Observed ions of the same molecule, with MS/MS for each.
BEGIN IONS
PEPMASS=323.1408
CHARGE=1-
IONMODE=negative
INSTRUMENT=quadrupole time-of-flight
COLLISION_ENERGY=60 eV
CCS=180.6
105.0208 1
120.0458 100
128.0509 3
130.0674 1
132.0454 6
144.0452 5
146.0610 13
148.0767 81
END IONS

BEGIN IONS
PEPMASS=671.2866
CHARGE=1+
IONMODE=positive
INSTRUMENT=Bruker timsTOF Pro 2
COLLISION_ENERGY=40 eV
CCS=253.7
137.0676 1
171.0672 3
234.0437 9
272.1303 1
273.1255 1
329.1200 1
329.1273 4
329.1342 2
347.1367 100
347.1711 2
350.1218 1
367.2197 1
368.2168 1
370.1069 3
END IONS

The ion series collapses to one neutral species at 324.1481 from 323.1408 as [M-H]-, 324.1487 from 671.2866 as [2M+Na]+.
formula: C19H20N2O3
fragments: from the [M-H]- precursor, 148.0767 C9H10NO-; 146.0610 C9H8NO-; 144.0452 C9H6NO-; 132.0454 C8H6NO-; 120.0458 C7H6NO-
smiles: Cc1ccccc1C(=O)NCC(=O)N1CCCc2cccc(O)c21
